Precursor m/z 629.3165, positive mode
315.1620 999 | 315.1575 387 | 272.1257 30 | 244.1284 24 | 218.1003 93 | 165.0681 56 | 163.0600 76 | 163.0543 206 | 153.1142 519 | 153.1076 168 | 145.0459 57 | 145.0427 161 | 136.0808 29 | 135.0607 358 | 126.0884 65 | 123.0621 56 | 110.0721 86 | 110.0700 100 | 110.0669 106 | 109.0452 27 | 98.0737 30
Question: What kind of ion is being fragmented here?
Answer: [2M+H]+
Question: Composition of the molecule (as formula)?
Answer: C17H19FN4O
Question: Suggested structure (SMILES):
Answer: CCc1nnc2n1CCN(C(=O)C1CC1c1ccc(F)cc1)C2
Question: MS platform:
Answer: Bruker timsTOF Pro 2
Question: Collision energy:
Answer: 60 eV
Question: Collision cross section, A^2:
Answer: 242.0
